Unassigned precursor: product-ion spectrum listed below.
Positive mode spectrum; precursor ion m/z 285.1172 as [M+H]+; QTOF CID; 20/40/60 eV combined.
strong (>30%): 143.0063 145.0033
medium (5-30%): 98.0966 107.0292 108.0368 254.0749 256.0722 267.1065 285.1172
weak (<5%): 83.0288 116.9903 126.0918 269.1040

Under [M+H]+, neutral M equals 285.1172 - 1.0073 = 284.1099 Da.
Accurate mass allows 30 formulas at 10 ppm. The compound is C14H18ClFN2O (+2.7 ppm, 6 rings plus double bonds).
Fragment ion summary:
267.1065 C14H17ClFN2+, loss of water (H2O)
254.0749 C13H14ClFNO+, loss of methylamine (CH5N)
143.0063 C7H5ClF+, loss of C7H14N2O
108.0368 C7H5F+, loss of C7H14ClN2O
107.0292 C7H4F+, loss of C7H15ClN2O
98.0966 C6H12N+, loss of C8H7ClFNO
Explained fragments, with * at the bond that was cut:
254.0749 *C(=O)C1CCCC1NCc1ccc(Cl)cc1F
143.0063 *Cc1ccc(Cl)cc1F
108.0368 *Cc1ccc(*)cc1F
107.0292 *Cc1ccc(*)cc1F
Match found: C14H18ClFN2O / CNC(=O)C1CCCC1NCc1ccc(Cl)cc1F
